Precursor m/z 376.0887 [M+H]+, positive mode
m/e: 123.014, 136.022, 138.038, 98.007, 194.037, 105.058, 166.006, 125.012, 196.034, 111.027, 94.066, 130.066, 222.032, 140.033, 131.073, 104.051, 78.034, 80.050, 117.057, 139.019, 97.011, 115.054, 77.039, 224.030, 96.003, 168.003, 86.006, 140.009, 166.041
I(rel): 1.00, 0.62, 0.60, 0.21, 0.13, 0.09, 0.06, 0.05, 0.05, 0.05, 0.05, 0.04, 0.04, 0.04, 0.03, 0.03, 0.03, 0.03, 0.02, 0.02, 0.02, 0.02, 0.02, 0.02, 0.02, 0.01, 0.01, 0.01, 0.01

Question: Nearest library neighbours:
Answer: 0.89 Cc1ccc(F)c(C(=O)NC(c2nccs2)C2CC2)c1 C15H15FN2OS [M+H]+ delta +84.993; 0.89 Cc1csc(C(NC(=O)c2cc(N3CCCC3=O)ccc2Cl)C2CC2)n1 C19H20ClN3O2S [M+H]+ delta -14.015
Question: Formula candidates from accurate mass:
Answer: C18H18ClN3O2S (+1.6 ppm), C14H16F6NO2P (-2.3 ppm), C16H23ClNO3PS (-2.8 ppm); 137 CHNOPSFCl formulas within 10 ppm
Question: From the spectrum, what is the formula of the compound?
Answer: C18H18ClN3O2S
Question: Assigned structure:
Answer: O=C(NC(c1nccs1)C1CC1)c1cc(N2CCCC2=O)ccc1Cl
Question: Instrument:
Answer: Bruker timsTOF Pro 2
Question: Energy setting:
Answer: 60 eV
Question: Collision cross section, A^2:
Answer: 188.1
